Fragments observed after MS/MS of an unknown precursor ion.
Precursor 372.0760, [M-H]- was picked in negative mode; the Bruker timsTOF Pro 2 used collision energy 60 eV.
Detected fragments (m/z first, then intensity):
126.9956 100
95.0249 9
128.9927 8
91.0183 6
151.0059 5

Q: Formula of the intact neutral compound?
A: C18H16ClN3O4
Q: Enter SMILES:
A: O(c1ccccc1Cl)C(C)C(=O)Nc1nonc1-c1ccc(OC)cc1
Q: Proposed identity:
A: 2-(2-chlorophenoxy)-N-[4-(4-methoxyphenyl)-1,2,5-oxadiazol-3-yl]propanamide
